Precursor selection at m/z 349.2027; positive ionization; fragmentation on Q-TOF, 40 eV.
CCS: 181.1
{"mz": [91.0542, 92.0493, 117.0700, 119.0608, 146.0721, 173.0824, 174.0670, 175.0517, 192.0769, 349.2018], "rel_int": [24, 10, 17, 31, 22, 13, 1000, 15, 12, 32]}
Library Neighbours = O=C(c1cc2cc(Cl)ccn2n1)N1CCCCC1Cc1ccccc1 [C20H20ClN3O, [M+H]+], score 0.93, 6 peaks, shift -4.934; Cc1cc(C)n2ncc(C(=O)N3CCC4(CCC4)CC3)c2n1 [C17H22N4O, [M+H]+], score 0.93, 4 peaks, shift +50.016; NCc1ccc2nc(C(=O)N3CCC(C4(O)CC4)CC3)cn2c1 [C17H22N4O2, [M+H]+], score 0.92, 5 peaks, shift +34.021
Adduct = [M+H]+
Neutral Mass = 348.1950
Formula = C21H24N4O
Fragments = 174.0670 C9H8N3O+; 119.0608 C7H7N2+
Diagnostic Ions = 91.0542 = benzyl/tropylium
Smiles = NCc1ccc2nc(C(=O)N3CCCC3CCc3ccccc3)cn2c1
